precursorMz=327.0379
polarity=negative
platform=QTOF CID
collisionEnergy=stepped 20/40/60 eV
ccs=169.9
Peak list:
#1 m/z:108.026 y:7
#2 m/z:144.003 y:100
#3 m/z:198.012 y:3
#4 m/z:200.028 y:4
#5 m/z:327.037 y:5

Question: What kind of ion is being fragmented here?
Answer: [M-H]-
Question: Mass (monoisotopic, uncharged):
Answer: 328.0449
Question: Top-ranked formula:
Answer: C14H14ClFN2O2S
Question: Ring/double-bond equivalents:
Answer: 8
Question: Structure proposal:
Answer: c1cc(F)cc(Cl)c1NC(=O)C(C)SCc1cc(C)no1
